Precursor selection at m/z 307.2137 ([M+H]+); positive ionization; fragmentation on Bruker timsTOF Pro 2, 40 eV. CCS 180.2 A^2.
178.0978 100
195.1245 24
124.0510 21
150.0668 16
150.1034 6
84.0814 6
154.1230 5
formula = C16H26N4O2
precursor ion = C16H27N4O2+
smiles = c1(N2CCCC(NC(=O)CCC)C2)cncc(OC(C)C)n1
